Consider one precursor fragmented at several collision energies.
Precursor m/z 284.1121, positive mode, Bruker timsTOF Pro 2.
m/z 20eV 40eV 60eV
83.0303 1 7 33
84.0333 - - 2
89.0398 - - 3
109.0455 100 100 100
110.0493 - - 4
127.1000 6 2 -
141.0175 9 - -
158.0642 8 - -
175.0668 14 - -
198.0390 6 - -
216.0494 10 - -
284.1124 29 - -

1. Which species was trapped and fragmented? [M+H]+
2. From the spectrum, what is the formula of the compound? C14H18FNO2S
3. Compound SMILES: O=C(CS(=O)Cc1cccc(F)c1)NC1CCCC1
4. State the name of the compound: N-cyclopentyl-2-[(3-fluorophenyl)methanesulfinyl]acetamide
